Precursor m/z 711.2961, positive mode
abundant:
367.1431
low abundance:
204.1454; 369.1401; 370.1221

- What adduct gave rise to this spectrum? [2M+Na]+
- What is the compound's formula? C19H21FN2O3
- What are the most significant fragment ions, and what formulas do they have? 367.1431 C19H21FN2NaO3+
- MS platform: Bruker timsTOF Pro 2
- Which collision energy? stepped 20/40/60 eV
- CCS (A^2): 247.4
